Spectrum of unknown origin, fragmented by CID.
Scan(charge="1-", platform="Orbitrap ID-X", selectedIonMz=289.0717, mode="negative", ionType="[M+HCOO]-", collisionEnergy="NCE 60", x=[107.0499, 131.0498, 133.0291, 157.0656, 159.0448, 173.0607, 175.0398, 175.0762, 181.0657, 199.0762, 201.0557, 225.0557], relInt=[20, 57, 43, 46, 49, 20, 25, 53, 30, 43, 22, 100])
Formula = C14H12O4
Smiles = c1c(O)cc(O)cc1C=Cc1c(O)cccc1O
Name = Gnetol
